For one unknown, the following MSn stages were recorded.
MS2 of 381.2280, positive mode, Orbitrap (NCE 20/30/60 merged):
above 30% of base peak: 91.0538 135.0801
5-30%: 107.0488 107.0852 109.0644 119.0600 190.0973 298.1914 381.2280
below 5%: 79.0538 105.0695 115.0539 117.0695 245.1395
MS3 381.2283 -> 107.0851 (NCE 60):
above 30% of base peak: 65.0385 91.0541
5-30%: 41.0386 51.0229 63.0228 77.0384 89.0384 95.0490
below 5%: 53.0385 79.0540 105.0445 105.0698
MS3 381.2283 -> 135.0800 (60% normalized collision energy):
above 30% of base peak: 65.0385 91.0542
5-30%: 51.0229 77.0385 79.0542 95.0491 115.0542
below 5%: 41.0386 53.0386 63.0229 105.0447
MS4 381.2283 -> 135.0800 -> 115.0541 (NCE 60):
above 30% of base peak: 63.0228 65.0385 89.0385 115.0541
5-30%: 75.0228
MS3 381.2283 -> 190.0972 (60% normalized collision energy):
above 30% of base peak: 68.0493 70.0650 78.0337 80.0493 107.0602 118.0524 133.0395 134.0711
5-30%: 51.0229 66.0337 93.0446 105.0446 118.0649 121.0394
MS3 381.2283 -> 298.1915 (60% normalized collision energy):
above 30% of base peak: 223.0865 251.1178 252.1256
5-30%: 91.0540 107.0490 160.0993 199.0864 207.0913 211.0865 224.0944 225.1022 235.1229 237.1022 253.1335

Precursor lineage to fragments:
C22H29N4O2+ -(C14H18N4O2)-> C8H11+
C22H29N4O2+ -(C13H18N4O)-> C9H11O+ -(H4O)-> C9H7+
C22H29N4O2+ -(C12H17NO)-> C10H12N3O+
C22H29N4O2+ -(C4H5NO)-> C18H24N3O+
{"adduct": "[M+H]+", "formula": "C22H28N4O2", "name": "N-CYCLOPROPYL-6-(3-{[(2-ETHOXYPHENYL)METHYL]AMINO}PYRROLIDIN-1-YL)PYRIDINE-3-CARBOXAMIDE", "smiles": "CCOc1ccccc1CNC1CCN(c2ccc(C(=O)NC3CC3)cn2)C1"}
